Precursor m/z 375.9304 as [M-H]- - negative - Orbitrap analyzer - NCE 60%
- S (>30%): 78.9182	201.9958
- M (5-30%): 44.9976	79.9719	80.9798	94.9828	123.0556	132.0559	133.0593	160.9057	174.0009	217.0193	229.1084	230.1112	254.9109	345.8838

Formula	C12H12BrNO4S2
Smiles	COc1ccc(OC)c(NS(=O)(=O)c2ccc(Br)s2)c1
Name	5-bromo-N-(2,5-dimethoxyphenyl)thiophene-2-sulfonamide
